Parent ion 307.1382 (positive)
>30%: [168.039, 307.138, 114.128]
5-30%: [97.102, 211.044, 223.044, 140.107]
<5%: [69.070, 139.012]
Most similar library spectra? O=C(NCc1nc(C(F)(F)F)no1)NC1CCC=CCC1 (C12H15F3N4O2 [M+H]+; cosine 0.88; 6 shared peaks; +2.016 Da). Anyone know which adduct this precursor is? [M+H]+. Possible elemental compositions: C12H17F3N4O2 (+1.8 ppm), C10H14N10O2 (+2.6 ppm), C14H26O3S2 (-4.6 ppm), C12H20F2N4OS (-5.4 ppm), C9H18N6O6 (+7.0 ppm); 33 CHNOPSFCl formulas within 10 ppm. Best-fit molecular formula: C12H17F3N4O2. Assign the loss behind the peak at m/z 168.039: C8H13NO. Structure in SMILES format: CCCC1(CNC(=O)NCc2nc(C(F)(F)F)no2)CC1. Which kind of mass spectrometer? Bruker timsTOF Pro 2. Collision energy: 20 eV. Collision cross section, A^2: 166.8.
